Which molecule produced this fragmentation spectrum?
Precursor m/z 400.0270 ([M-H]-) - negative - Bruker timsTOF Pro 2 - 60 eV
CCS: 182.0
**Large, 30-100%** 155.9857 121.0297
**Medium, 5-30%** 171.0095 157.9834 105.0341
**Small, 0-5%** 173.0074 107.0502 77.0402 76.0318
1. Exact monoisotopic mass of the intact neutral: 401.0336
2. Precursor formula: C16H15ClNO7S-
3. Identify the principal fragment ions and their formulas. 121.0297 C7H5O2-; 105.0341 C7H5O-; 77.0402 C6H5-; 76.0318 C6H4-
4. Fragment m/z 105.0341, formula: C7H5O-
5. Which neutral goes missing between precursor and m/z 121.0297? C9H10ClNO5S
6. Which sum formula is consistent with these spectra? C16H16ClNO7S
7. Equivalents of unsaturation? 9
8. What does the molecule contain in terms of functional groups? carboxylic acid; methoxy; aniline nitrogen; sulfonamide; benzene ring; aryl chloride
9. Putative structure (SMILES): COc1cc(OC)c(NS(=O)(=O)c2cc(C(=O)O)ccc2OC)cc1Cl
